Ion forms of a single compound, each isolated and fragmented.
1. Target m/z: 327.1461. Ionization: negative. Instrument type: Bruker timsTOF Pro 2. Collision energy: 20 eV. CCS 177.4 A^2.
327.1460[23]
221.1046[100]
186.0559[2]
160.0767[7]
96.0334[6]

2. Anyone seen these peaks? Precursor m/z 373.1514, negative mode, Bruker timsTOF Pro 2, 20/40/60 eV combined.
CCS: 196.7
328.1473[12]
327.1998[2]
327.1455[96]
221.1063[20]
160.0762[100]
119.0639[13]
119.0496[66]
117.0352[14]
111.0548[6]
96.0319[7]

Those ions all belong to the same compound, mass 328.1534 from 327.1461 as [M-H]-, 328.1532 from 373.1514 as [M+HCOO]-.
Question: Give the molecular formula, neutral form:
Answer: C17H20N4O3
Question: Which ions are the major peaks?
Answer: from the [M-H]- precursor, 160.0767 C10H10NO-, 96.0334 C4H4N2O-
Question: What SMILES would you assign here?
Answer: COc1nn(C)cc1CNC(=O)NC(C)c1cc2ccccc2o1
